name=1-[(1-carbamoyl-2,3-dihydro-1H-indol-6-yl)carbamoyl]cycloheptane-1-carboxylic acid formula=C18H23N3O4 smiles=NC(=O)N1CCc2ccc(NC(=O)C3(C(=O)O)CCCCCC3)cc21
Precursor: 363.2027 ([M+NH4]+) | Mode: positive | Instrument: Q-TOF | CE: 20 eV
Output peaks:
s, > 30 %: 178.099 | m, 5–30 %: 178.104 285.159
